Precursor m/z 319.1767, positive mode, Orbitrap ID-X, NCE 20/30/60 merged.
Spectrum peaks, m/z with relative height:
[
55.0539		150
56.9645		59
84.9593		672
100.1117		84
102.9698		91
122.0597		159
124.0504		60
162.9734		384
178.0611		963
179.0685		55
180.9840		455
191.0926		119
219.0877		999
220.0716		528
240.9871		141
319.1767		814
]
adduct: [M+H-H2O]+
formula: C16H24N4O4
smiles: CCC(C)C(CO)NC(=O)CCc1c(C)[nH]c2cc(=O)[nH]n2c1=O
